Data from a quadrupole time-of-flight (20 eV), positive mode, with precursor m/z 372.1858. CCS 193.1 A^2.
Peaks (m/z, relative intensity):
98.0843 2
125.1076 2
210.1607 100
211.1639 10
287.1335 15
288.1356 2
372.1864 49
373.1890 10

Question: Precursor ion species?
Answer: [M+H]+
Question: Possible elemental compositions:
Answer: C19H25N5OS (+1.5 ppm), C16H29N5OS2 (-7.6 ppm), C12H30N5O4PS (+7.8 ppm), C15H27F2NO7 (+8.0 ppm); 56 CHNOPSFCl formulas within 10 ppm
Question: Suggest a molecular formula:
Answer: C19H25N5OS
Question: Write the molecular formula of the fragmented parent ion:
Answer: C19H26N5OS+
Question: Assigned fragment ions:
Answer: 287.1335 C15H19N4S+; 210.1607 C11H20N3O+
Question: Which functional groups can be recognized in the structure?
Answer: amide; tertiary amine; benzene ring; piperazine
Question: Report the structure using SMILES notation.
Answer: CC(C(=O)NC1CC1)N1CCN(Cc2nnc(-c3ccccc3)s2)CC1
